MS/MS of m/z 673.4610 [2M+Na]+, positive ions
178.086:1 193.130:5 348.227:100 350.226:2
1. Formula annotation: C17H31N3O3
2. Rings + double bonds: 4
3. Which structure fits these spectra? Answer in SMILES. COCC1(CNC(=O)N2CC(C)C(N3CCOCC3)C2)CCC1
4. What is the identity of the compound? N-{[1-(methoxymethyl)cyclobutyl]methyl}-3-methyl-4-(morpholin-4-yl)pyrrolidine-1-carboxamide
5. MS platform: Bruker timsTOF Pro 2
6. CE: 60 eV
7. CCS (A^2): 270.0
